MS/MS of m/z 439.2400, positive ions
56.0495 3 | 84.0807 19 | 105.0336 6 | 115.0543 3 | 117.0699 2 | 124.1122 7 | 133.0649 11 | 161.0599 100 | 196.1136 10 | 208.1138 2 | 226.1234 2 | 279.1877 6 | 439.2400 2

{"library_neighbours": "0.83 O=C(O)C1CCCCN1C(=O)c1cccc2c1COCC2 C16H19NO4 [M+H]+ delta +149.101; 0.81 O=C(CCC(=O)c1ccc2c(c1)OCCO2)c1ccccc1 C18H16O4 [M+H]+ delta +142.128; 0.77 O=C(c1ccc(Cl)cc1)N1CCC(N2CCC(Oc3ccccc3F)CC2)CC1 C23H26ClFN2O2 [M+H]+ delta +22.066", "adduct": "[M+H]+", "candidate_formulas": "C14H34F3N6O4P (-0.9 ppm), C26H31FN2O3 (+1.9 ppm), C22H30N8S (+3.0 ppm), C18H36ClFN6OS (-3.8 ppm), C14H34N10O2S2 (+4.5 ppm); 53 CHNOPSFCl formulas within 5 ppm", "formula": "C26H31FN2O3", "fragments": "196.1136 C11H15FNO+, 161.0599 C10H9O2+, 133.0649 C9H9O+, 124.1122 C8H14N+, 84.0807 C5H10N+", "groups": "amide; ketone; tertiary amine; benzene ring; piperidine; aryl fluoride", "smiles": "O=C(CCC(=O)N1CCC(N2CCC(Oc3ccccc3F)CC2)CC1)c1ccccc1", "instrument": "Orbitrap ID-X", "collision_energy": "NCE 45"}
